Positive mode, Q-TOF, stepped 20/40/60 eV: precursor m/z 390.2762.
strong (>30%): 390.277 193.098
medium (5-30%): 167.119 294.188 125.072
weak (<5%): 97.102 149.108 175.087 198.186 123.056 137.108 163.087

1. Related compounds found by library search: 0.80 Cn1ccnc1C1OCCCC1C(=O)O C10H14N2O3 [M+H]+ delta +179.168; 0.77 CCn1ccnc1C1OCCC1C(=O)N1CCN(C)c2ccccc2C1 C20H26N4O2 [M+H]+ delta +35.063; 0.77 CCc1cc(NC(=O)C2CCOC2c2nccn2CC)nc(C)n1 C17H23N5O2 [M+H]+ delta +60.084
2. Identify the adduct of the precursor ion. [M+H]+
3. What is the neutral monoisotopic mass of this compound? 389.2678
4. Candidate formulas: C19H36FN3O4 (-0.2 ppm), C22H35N3O3 (+2.8 ppm), C20H37F2N3S (+3.3 ppm), C17H36ClN7O (+5.0 ppm), C15H32FN9O2 (+6.7 ppm); 22 CHNOPSFCl formulas within 10 ppm
5. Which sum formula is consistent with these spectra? C22H35N3O3
6. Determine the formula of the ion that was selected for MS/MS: C22H36N3O3+
7. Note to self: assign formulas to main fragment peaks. 193.098 C10H13N2O2+, 167.119 C9H15N2O+, 149.108 C9H13N2+, 125.072 C6H9N2O+, 97.102 C7H13+
8. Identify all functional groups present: amide, imidazole
9. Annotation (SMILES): CCn1ccnc1C1OCCC1C(=O)N(CC1CCCO1)C1CCC(C)CC1
